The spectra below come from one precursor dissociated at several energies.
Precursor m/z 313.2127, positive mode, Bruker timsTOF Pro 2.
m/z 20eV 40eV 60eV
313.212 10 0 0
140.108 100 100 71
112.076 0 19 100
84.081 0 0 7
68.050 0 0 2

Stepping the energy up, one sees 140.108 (C8H14NO+) lose its lead to 112.076 (C6H10NO+).
The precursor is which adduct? [M+H]+
So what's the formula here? C16H28N2O4
Canonical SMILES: O=C(N1CCCC(OCCO)C1)C1(N2CCOCC2)CCC1
Give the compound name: 2-({1-[1-(morpholin-4-yl)cyclobutanecarbonyl]piperidin-3-yl}oxy)ethan-1-ol
